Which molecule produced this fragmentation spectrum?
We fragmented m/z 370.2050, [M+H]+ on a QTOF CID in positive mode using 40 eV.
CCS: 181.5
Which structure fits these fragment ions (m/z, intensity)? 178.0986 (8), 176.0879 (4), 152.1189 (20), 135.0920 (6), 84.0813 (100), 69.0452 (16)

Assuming [M+H]+, what neutral mass results? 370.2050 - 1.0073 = 369.1977 Da.
Of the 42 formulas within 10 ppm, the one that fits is C20H24FN5O (+3.3 ppm, RDBE 11).
Assign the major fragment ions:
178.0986 C9H12N3O+, loss of C11H13FN2
176.0879 C11H11FN+, loss of C9H14N4O
135.0920 C8H11N2+, loss of C12H14FN3O
84.0813 C5H10N+, loss of C15H15FN4O; tetrahydropyridinium (piperidine type)
69.0452 C3H5N2+, loss of C17H20FN3O
Fragment-to-structure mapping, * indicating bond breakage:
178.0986 *C(=O)N1CCCCC1c1ncc[nH]1
176.0879 *CCc1cn(C)c2cc(F)ccc12
135.0920 *CCCCC(*)c1ncc[nH]1
84.0813 *C1CCCCN1*
Formula C20H24FN5O - structure c1cc(F)cc2c1c(CCNC(=O)N1CCCCC1c1ncc[nH]1)cn2C.
